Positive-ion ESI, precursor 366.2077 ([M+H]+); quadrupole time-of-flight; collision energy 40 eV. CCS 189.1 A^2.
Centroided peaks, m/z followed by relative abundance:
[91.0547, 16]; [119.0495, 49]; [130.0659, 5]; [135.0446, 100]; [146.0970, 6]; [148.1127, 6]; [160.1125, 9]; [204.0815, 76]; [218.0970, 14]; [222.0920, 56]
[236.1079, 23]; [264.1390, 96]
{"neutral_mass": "365.1991", "formula": "C23H27NO3", "rdbe": "11", "smiles": "CC1CCN(C(=O)c2ccccc2COC2CCOCC2)c2ccccc21"}
